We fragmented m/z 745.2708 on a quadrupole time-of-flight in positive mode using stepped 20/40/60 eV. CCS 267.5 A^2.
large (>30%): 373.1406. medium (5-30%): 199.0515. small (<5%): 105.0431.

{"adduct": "[2M+H]+", "neutral_mass": "372.1335", "formula": "C20H16N6O2", "fragments": "373.1406 C20H17N6O2+, 199.0515 C11H7N2O2+", "smiles": "c1(=O)ccc(C(=O)Nc2cccc(-c3nncn3C)c2)nn1-c1ccccc1"}
